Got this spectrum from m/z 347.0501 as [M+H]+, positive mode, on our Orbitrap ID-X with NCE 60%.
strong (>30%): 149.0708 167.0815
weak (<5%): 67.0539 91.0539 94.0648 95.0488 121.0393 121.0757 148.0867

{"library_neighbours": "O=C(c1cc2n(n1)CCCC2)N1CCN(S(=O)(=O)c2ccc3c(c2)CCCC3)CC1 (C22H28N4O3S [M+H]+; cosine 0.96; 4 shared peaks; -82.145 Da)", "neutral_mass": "346.0429", "formula": "C15H15BrN4O", "rdbe": "10", "groups": "amide, benzene ring, pyrazole, aryl bromide", "smiles": "O=C(NN=Cc1ccc(Br)cc1)c1n[nH]c2c1CCCC2"}
